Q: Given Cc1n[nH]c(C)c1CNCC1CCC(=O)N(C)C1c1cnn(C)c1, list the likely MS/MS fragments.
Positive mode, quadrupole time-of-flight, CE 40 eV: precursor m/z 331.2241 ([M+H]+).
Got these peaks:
mid (5-30%)	194.129 [C10H16N3O+], 68.050 [C4H6N+]
high (30-100%)	109.076 [C6H9N2+]
CCS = 199.7
